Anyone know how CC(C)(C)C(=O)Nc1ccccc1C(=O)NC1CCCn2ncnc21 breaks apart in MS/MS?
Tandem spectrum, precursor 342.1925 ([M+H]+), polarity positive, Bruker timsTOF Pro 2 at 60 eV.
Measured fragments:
LARGE (over 30%): 92.051 120.045 122.072 204.104 | MEDIUM (5 to 30%): 144.082 145.090 148.041 160.113 174.056 189.079 | SMALL (up to 5%): 77.040 130.030 130.066
